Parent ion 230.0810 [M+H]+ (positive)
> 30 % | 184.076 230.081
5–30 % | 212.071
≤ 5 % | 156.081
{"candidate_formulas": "C13H11NO3 (-0.7 ppm), C8H12ClN5O (+3.0 ppm), C7H12N5O2P (+3.8 ppm); 10 CHNOPSFCl formulas within 5 ppm", "formula": "C13H11NO3", "smiles": "O=C(O)c1nc(-c2ccccc2)oc1C1CC1", "name": "5-CYCLOPROPYL-2-PHENYL-1,3-OXAZOLE-4-CARBOXYLIC ACID", "instrument": "Orbitrap ID-X", "collision_energy": "NCE 20"}
